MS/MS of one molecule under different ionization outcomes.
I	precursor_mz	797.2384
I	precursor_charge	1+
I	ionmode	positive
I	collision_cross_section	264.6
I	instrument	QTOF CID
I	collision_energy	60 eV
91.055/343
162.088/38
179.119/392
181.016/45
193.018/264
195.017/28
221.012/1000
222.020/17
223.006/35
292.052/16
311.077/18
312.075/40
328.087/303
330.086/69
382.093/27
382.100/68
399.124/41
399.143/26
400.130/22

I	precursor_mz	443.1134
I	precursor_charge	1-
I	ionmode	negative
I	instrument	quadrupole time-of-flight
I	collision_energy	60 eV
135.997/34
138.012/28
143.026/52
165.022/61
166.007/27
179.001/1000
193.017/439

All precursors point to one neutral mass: 398.1156 from 797.2384 as [2M+H]+, 398.1152 from 443.1134 as [M+HCOO]-.
FORMULA: C20H19ClN4O3
FRAGMENTS: from the [M+HCOO]- precursor, 193.017 C9H6ClN2O-; 179.001 C8H4ClN2O-; 165.022 C8H6ClN2-; 143.026 C8H3N2O-
SMILES: NC(=O)CCN(Cc1ccccc1)C(=O)Cn1cnc2cc(Cl)ccc2c1=O
